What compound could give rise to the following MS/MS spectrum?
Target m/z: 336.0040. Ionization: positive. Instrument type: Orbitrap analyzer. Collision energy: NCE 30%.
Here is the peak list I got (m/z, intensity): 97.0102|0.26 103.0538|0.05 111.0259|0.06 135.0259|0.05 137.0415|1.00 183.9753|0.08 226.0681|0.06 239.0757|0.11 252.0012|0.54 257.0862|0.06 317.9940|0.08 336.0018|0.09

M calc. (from [M+H]+): 336.0040 - 1.0073 = 334.9967 Da
Elemental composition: C15H14BrNOS, -3.7 ppm, RDBE 9.
Observed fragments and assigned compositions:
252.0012 C11H11BrNO+, loss of C4H4S
239.0757 C15H13NS+, loss of BrH2O
183.9753 C7H7BrN+, loss of C8H8OS
137.0415 C8H9S+, loss of C7H6BrNO
97.0102 C5H5S+, loss of C10H10BrNO
Note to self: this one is Brc1ccc2c(c1)C1OCCC1C(c1cccs1)N2, C15H14BrNOS.
